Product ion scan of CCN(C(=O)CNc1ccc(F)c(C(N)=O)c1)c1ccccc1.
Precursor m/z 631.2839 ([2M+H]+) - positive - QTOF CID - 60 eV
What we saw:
(94.0655, 43) "C6H8N+"
(122.0968, 521) "C8H12N+"
(167.0617, 999) "C8H8FN2O+"
Ion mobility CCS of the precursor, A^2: 247.1
